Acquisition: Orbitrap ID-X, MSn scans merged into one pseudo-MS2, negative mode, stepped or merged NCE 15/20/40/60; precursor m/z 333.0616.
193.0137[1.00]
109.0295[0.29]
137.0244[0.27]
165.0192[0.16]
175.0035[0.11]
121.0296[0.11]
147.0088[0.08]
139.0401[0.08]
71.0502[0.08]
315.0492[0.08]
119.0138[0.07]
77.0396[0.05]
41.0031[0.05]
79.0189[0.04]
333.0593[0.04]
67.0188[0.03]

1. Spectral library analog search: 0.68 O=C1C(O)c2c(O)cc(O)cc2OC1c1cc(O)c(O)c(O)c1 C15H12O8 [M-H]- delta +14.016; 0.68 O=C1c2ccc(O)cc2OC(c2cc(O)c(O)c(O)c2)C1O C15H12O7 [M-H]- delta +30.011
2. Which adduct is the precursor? [M-H]-
3. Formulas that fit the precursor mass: C12H19ClN4OS2 (0.0 ppm), C16H14O8 (0.0 ppm), C19H17Cl2F (-0.8 ppm), C10H23O6PS2 (+4.5 ppm), C20H12ClFN2 (+4.7 ppm); 52 CHNOPSFCl formulas within 5 ppm
4. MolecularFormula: C16H14O8
5. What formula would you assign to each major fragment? 193.0137 C9H5O5-; 137.0244 C7H5O3-; 109.0295 C6H5O2-
6. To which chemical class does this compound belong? Phenylpropanoids and polyketides > Flavonoids > Flavans
7. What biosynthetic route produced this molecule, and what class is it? Shikimates and Phenylpropanoids; Flavonoids; Dihydroflavonols
8. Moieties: ketone, phenol, alcohol, benzene ring
9. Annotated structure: Cc1c(O)cc2c(c1O)C(=O)C(O)C(c1cc(O)c(O)c(O)c1)O2
10. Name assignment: Cedrin
